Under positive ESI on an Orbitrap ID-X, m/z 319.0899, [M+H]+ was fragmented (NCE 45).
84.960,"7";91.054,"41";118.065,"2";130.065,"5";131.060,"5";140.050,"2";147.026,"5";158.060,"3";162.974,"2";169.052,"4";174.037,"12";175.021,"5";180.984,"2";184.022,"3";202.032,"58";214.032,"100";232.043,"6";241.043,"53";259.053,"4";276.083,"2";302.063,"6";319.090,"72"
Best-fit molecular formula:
C19H14N2OS
Ion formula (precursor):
C19H15N2OS+
What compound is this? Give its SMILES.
O=c1[nH]c(Cc2ccccc2)nc2scc(-c3ccccc3)c12
Compound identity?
2-benzyl-5-phenylthieno[2,3-d]pyrimidin-4(3H)-one
